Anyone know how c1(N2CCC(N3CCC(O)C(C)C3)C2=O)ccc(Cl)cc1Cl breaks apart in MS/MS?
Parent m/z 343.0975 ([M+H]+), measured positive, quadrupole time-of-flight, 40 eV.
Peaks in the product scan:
dominant (30-100%):
82.0655 [C5H8N+] / 173.9874 [C7H6Cl2N+] / 257.0243 [C11H11Cl2N2O+]
intermediate (5-30%):
96.0811 [C6H10N+] / 97.0889 [C6H11N+] / 124.1125 [C8H14N+] / 142.1231 [C8H16NO+] / 171.9718 [C7H4Cl2N+] / 188.0034 [C8H8Cl2N+] / 227.9974 [C10H8Cl2NO+] / 229.0302 [C10H11Cl2N2+] / 325.0869 [C16H19Cl2N2O+]
CCS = 179.3
